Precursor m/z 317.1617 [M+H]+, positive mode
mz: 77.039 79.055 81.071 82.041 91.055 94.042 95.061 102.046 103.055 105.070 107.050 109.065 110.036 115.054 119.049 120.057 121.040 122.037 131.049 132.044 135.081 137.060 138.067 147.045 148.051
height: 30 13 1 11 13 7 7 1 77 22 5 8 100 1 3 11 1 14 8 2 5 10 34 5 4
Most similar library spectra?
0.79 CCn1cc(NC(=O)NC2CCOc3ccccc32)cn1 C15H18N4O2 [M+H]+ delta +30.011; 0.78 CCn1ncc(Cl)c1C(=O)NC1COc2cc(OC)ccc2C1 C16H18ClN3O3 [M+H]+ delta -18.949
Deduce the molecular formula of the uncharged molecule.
C16H20N4O3
Identify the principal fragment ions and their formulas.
138.067 C6H8N3O+; 110.036 C4H4N3O+; 103.055 C8H7+
Substructure-indicative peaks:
91.055 = benzyl/tropylium, 77.039 = phenyl
Resolved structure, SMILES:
CCn1cc(NC(=O)NC2COc3c(cccc3OC)C2)cn1
Instrument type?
Bruker timsTOF Pro 2
Collision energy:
60 eV
